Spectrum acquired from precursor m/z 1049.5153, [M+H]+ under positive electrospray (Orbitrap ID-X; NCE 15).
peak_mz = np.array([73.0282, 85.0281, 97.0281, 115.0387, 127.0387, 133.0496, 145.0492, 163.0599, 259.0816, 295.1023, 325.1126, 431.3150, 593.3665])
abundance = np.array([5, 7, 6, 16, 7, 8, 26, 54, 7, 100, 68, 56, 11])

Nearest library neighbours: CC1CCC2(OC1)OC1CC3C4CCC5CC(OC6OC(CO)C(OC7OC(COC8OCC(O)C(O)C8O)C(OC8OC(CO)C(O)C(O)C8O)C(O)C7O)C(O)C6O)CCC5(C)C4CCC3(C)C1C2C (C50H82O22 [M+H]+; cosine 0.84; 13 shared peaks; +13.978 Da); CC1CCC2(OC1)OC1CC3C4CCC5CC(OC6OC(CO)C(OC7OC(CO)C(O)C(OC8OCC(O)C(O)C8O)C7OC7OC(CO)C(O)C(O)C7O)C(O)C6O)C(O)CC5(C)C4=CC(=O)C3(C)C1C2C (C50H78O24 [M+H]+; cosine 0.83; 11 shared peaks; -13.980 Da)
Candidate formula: C50H80O23
Is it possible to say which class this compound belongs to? Lipids and lipid-like molecules / Steroids and steroid derivatives
Origin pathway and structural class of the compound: Terpenoids > Steroids
Structure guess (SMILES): CC1CCC2(OC1)OC1CC3C4CCC5CC(OC6OC(CO)C(OC7OC(CO)C(O)C(OC8OCC(O)C(O)C8O)C7OC7OC(CO)C(O)C(O)C7O)C(O)C6O)CCC5(C)C4CC(=O)C3(C)C1C2C
Any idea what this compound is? Terrestrosin D
Which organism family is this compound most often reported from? Zygophyllaceae
